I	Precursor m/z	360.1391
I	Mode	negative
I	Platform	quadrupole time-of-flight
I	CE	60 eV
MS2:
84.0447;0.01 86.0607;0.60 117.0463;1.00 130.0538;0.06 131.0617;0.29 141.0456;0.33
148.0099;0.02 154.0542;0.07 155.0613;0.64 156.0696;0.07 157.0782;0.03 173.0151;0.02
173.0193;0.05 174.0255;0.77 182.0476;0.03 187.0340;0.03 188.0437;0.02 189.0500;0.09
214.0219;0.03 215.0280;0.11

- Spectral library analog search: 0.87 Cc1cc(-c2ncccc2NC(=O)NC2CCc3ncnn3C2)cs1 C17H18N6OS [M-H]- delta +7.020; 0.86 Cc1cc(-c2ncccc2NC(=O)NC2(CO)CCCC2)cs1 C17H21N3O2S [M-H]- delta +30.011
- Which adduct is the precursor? [M-H]-
- What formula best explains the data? C18H23N3O3S
- What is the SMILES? Cc1cc(-c2ncccc2NC(=O)N(C)CC2(O)CCOCC2)cs1
- Record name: 3-[(4-hydroxyoxan-4-yl)methyl]-3-methyl-1-[2-(5-methylthiophen-3-yl)pyridin-3-yl]urea
